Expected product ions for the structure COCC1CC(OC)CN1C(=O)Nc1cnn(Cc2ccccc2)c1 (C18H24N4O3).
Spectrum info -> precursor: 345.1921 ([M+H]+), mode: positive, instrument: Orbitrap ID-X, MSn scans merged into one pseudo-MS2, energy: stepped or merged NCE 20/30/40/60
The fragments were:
MZ: [45.0335,65.0385,80.0494,82.0650,91.0540,114.0912,144.1018,146.1174]
intensity: [27,49,38,38,100,70,44,35]
ion: ["C2H5O+","C5H5+","C5H6N+","C5H8N+","C7H7+","C6H12NO+","C7H14NO2+","C7H16NO2+"]
